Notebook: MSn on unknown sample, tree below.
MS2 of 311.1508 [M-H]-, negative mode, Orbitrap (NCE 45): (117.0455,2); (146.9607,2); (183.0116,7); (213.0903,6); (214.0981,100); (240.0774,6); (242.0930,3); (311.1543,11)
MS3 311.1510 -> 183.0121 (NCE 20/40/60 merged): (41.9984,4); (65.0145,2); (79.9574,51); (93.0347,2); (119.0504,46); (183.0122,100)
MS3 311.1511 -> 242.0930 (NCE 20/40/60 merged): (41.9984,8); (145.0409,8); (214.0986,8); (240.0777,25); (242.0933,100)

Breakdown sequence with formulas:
C17H19N4O2- -(C4H7N)-> C13H12N3O2-
Question: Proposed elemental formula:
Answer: C17H20N4O2
Question: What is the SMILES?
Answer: CCc1cc(=O)nc(-c2cccc(NC(=O)C3CCCN3)c2)[nH]1
